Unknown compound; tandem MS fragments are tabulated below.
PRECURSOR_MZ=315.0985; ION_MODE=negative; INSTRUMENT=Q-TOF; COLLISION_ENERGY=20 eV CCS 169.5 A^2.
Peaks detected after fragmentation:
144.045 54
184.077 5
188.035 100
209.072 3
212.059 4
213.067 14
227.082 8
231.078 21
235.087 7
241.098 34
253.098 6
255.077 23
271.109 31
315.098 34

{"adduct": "[M-H]-", "formula": "C16H16N2O5", "smiles": "O=C(O)CC1CN(C(=O)c2cc3ccccc3c(=O)[nH]2)CCO1"}
